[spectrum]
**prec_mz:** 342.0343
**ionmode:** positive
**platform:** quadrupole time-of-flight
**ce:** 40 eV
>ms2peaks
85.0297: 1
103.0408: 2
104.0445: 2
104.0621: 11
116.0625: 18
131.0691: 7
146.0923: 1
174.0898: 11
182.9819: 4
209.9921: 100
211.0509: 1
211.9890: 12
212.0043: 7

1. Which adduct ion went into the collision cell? [M+H]+
2. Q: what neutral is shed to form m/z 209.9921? C5H8O4
3. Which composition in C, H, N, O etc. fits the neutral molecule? C14H16BrNO4
4. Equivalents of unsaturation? 7
5. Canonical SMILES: COC(C)(C(=O)O)C(=O)N1CCc2c(Br)cccc2C1
